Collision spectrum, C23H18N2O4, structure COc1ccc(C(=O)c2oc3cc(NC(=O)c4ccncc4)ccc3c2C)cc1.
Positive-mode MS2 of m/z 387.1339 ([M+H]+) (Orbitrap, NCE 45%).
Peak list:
dominant (>30%): 135.044 [C8H7O2+] 175.039 279.076 [C16H11N2O3+]
